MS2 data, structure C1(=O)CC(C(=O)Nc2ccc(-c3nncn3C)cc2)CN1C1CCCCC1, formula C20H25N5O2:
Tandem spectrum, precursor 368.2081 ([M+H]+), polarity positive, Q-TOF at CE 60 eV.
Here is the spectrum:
large, over 30%: 229.1091
medium, 5 to 30%: 159.0778	174.0909	175.0982	176.0825	201.0771	257.1043	269.1042
small, up to 5%: 133.0646	134.0722	135.0559	146.0719	147.0788	148.0868	160.0758	173.0834	187.0969	188.0828
